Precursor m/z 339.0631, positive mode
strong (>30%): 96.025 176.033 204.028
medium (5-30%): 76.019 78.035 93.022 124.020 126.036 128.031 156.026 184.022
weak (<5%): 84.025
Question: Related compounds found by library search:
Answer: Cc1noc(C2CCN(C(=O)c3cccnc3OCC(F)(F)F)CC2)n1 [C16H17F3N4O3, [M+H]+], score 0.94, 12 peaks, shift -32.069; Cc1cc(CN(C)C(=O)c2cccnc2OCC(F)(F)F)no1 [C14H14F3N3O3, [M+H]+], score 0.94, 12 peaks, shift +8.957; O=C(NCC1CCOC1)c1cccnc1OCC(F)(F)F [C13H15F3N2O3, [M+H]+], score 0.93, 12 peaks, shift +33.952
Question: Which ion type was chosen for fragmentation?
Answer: [M+H]+
Question: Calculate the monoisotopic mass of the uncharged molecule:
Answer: 338.0548
Question: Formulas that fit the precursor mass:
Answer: C12H13F3N2O4S (+3.0 ppm), C13H16ClFO7 (-3.1 ppm), C9H17F3N2O4S2 (-7.0 ppm), C16H5F3N6 (+9.0 ppm), C9H15ClF4N4OS (-9.8 ppm); 127 CHNOPSFCl formulas within 10 ppm
Question: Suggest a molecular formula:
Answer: C12H13F3N2O4S
Question: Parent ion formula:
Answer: C12H14F3N2O4S+
Question: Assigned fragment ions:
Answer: 176.033 C7H5F3NO+, 128.031 C6H4F2N+
Question: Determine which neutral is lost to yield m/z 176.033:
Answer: C5H9NO3S
Question: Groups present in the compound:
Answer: amide, sulfone, pyridine, trifluoromethyl
Question: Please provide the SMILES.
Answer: O=C(NC1CCS(=O)(=O)C1)c1cccnc1OCC(F)(F)F
Question: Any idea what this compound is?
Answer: N-(1,1-dioxo-1lambda6-thiolan-3-yl)-2-(2,2,2-trifluoroethoxy)pyridine-3-carboxamide
Question: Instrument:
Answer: Bruker timsTOF Pro 2
Question: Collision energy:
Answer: 60 eV
Question: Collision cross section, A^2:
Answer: 166.8
